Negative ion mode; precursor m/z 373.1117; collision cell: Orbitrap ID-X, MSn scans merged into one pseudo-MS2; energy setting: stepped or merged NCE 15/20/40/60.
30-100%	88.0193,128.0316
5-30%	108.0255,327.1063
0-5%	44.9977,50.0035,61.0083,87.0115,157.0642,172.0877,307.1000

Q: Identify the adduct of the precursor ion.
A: [M+HCOO]-
Q: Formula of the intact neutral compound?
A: C17H14F2N4O
Q: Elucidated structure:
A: Cn1ncc(NC(=O)Nc2ccc(F)cc2F)c1-c1ccccc1
